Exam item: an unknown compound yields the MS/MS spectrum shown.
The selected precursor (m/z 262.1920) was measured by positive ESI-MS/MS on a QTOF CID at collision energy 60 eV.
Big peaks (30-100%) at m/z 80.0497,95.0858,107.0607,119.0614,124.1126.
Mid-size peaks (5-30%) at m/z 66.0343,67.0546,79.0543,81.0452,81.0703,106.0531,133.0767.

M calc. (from [M+H]+): 262.1920 - 1.0073 = 261.1847 Da
The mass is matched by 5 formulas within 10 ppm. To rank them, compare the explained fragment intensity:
C15H23N3O +2.3 ppm, 100%
C8H20FN9 +8.2 ppm, 62%
C13H28NO2P -4.0 ppm, 48%
C12H24FN3O2 -2.0 ppm, 45%
C14H28ClNO -4.7 ppm, 12%
C15H23N3O explains the most fragment signal, so it is taken as the formula (+2.3 ppm, 6 rings plus double bonds).
Candidate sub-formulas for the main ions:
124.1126 C8H14N+, loss of C7H10N2O
119.0614 C7H7N2+, loss of C8H17NO
107.0607 C6H7N2+, loss of C9H17NO
95.0858 C7H11+, loss of C8H13N3O
80.0497 C5H6N+, loss of C10H18N2O
79.0543 C6H7+, loss of C9H17N3O
66.0343 C4H4N+, loss of C11H20N2O
Substructures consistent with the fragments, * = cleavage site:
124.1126 *N1CC2CCCCC2C1
107.0607 *Cc1nc(*)cc(C)n1
79.0543 *C1CCCCC1*
With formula C15H23N3O, the structure that explains the spectrum is COCc1nc(C)cc(N2CC3CCCCC3C2)n1.
